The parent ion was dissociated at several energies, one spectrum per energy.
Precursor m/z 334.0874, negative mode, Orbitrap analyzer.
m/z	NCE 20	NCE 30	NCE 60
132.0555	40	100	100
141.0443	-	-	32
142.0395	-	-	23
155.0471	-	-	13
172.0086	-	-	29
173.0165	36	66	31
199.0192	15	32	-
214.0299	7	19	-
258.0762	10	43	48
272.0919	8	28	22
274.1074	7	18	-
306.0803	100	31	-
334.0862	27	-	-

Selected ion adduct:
[M-H]-
Give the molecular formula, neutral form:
C16H13N7S
Annotated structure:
Cc1cccnc1Nc1nc(-c2cccc(-n3cnnn3)c2)cs1
